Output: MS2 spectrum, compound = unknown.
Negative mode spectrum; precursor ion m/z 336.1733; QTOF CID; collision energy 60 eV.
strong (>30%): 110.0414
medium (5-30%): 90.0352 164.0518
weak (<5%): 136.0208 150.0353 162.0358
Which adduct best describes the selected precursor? [M-H]-
What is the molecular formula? C17H24FN3O3
Compound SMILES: O=C(CCN1CCN2CCOCC2(CO)C1)Nc1cccc(F)c1
